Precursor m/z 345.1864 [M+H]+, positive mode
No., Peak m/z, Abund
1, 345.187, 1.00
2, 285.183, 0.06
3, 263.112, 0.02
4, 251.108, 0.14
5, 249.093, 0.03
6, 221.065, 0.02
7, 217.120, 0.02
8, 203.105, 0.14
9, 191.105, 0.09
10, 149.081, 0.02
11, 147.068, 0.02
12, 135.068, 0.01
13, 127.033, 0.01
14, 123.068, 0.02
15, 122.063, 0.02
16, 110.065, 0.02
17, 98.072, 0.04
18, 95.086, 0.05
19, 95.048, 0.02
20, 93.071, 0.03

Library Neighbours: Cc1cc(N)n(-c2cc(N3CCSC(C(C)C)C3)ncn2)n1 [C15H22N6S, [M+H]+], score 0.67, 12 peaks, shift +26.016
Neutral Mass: 344.1783
Candidate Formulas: C15H31Cl2FN2O (-1.8 ppm), C17H24N6S (+2.3 ppm), C14H30F2N2OS2 (+6.9 ppm), C15H30ClFO5 (+7.4 ppm); 47 CHNOPSFCl formulas within 10 ppm
Formula: C17H24N6S
Fragments: 251.108 C10H15N6S+, 203.105 C9H11N6+, 191.105 C8H11N6+
Smiles: Cc1cc(N)n(-c2cc(N3CCSC4(CCCCC4)C3)ncn2)n1
Instrument: Bruker timsTOF Pro 2
Collision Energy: 20/40/60 eV combined
Ccs: 186.3
